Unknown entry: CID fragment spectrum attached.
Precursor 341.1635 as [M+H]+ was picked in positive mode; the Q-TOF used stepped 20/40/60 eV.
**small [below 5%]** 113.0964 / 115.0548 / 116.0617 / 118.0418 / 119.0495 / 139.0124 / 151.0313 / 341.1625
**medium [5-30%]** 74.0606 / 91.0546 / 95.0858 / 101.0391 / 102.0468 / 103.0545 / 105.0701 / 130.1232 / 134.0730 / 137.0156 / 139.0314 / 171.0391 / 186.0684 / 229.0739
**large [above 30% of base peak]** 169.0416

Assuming [M+H]+, subtracting the adduct gives 341.1635 - 1.0073 = 340.1562 Da for the neutral.
The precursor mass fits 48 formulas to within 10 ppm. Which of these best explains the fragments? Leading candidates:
C17H25ClN2O3 +2.5 ppm, 96%
C16H25N2O4P +3.0 ppm, 96%
C15H21FN4O4 +4.5 ppm, 96%
Peak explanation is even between C17H25ClN2O3 and C16H25N2O4P. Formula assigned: C17H25ClN2O3 (+2.5 ppm, RDBE 6).
Here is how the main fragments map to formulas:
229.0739 C10H14ClN2O2+, loss of C7H12O
186.0684 C9H13ClNO+, loss of C8H13NO2
169.0416 C9H10ClO+, loss of C8H16N2O2
137.0156 C8H6Cl+, loss of C9H20N2O3
105.0701 C8H9+, loss of C9H17ClN2O3
102.0468 C8H6+, loss of C9H20ClN2O3
95.0858 C7H11+, loss of C10H15ClN2O3
Annotation: COCC(NC(=O)NC1CCOC(C)(C)C1)c1ccc(Cl)cc1, C17H25ClN2O3
